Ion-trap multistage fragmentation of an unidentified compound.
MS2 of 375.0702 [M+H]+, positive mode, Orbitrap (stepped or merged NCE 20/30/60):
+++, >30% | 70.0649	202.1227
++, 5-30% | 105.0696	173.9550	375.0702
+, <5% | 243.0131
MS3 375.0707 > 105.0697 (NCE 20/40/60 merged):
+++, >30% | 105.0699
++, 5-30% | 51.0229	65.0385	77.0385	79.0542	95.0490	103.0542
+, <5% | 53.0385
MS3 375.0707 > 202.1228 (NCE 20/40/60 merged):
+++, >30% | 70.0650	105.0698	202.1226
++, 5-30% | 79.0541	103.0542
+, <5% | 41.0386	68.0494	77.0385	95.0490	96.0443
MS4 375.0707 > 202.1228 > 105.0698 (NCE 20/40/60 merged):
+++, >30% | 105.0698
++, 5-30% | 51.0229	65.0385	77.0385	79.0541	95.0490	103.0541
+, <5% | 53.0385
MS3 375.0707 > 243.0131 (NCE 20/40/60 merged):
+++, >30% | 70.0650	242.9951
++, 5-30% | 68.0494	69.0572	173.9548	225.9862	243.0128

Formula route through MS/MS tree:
C18H20BrN2O2+ -(C10H11BrN2O2)-> C8H9+
C18H20BrN2O2+ -(C5H4BrNO)-> C13H16NO+ -(C5H7NO)-> C8H9+
C18H20BrN2O2+ -(C9H8O)-> C9H12BrN2O+
Q: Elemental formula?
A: C18H19BrN2O2
Q: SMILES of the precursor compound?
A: Cc1cccc(CC(=O)N2CCC(Oc3ncccc3Br)C2)c1
